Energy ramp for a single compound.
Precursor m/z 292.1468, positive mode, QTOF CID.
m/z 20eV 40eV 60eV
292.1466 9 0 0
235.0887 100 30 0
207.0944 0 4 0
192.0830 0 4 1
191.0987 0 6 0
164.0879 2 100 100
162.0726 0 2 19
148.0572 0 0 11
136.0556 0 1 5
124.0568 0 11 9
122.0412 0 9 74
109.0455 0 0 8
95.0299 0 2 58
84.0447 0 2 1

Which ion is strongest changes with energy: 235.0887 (C12H12FN2O2+) at the low end, 164.0879 (C10H11FN+) at the high end.
Adduct	[M+H]+
Formula	C15H18FN3O2
Smiles	O=C(NC1CCCN(c2cccc(F)c2)C1=O)N1CCC1
